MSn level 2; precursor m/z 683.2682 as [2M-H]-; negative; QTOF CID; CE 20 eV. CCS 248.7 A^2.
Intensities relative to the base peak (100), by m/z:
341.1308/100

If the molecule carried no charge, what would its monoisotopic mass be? 342.1380. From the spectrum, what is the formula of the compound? C19H19FN2O3. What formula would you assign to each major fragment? 341.1308 C19H18FN2O3-.
